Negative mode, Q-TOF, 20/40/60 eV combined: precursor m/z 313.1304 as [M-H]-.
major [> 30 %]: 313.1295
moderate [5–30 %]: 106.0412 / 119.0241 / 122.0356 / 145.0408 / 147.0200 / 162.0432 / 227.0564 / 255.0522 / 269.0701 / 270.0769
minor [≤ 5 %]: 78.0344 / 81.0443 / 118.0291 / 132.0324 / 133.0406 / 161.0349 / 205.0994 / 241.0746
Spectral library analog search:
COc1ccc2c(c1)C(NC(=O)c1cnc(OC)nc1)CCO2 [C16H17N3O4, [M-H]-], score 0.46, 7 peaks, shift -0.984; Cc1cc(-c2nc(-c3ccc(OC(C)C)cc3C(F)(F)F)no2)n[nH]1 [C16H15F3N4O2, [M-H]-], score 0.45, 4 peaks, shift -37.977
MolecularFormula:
C16H18N4O3
Assign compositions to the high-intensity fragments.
270.0769 C13H10N4O3-, 255.0522 C12H7N4O3-, 227.0564 C11H7N4O2-
Present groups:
methoxy; benzene ring; pyrazole
Putative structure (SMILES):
CCCOc1ccc(-c2noc(-c3cc(C)[nH]n3)n2)cc1OC
